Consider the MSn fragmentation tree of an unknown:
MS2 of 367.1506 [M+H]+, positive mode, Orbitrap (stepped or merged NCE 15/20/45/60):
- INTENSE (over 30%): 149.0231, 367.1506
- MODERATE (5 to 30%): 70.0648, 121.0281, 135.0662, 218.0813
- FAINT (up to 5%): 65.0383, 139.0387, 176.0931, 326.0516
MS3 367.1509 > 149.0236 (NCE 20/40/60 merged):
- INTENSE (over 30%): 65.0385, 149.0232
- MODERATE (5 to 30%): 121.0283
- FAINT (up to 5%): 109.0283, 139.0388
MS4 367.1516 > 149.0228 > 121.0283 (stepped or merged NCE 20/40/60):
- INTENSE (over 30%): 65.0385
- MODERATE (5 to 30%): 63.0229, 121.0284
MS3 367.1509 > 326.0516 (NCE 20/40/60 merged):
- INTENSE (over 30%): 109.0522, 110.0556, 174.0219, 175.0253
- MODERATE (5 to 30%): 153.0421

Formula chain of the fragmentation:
C18H19N6O3+ -(C10H14N6)-> C8H5O3+ -(CO)-> C7H5O2+
Q: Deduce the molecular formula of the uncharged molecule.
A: C18H18N6O3
Q: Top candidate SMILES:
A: Cc1nnc2ccc(N3CCN(C(=O)c4ccc5c(c4)OCO5)CC3)nn12
